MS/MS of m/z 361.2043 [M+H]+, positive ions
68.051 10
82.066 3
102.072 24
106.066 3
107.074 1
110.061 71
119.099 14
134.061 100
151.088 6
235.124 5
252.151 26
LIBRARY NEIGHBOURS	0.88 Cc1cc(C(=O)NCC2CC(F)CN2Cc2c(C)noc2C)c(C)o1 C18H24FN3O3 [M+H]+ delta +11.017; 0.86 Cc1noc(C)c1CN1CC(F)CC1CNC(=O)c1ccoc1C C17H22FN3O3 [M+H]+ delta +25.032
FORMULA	C19H25FN4O2
PRECURSOR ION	C19H26FN4O2+
SMILES	Cc1ccc(CC(=O)NCC2CC(F)CN2Cc2c(C)noc2C)cn1
INSTRUMENT	Bruker timsTOF Pro 2
COLLISION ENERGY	40 eV
CCS	176.8
